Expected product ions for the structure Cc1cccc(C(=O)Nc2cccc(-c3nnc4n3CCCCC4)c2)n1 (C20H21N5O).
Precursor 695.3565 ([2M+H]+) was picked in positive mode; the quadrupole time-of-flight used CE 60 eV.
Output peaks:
348.1829 (int. 100) C20H22N5O+
255.1255 (int. 8) C14H15N4O+
92.0502 (int. 3) C6H6N+
CCS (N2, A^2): 269.5
